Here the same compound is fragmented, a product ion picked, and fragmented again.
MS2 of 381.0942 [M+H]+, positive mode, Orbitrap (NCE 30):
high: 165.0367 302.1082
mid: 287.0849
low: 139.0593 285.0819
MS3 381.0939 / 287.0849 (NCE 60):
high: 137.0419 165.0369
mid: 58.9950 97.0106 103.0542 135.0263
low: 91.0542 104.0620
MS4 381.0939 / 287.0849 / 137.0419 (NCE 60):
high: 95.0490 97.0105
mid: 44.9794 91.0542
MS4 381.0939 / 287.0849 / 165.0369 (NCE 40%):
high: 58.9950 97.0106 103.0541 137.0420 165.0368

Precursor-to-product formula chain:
C17H21N2O4S2+, minus C2H6O2S gives C15H15N2O2S+, minus C7H6N2O2 gives C8H9S+
C17H21N2O4S2+, minus C2H6O2S gives C15H15N2O2S+, minus C6H6N2O gives C9H9OS+
Q: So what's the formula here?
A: C17H20N2O4S2
Q: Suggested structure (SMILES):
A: c1(OC)ccc(NC(=O)c2csc3c2CCCC3)cc1NS(C)(=O)=O
